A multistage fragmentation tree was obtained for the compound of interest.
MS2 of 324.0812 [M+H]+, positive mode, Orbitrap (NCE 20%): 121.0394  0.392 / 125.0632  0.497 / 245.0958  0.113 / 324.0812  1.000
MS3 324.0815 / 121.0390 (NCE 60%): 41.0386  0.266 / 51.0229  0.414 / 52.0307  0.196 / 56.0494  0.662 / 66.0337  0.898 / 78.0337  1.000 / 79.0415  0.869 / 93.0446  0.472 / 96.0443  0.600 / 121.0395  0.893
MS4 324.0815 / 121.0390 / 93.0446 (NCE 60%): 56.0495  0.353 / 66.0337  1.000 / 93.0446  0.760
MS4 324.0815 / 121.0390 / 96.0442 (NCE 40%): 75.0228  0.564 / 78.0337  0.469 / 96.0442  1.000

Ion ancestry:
C14H15FN3O3S+, minus C8H10FNO2S gives C6H5N2O+, minus CO gives C5H5N2+
Q: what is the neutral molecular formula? C14H14FN3O3S
Structure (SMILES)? CS(=O)(=O)N(CC(=O)Nc1cccnc1)c1cccc(F)c1
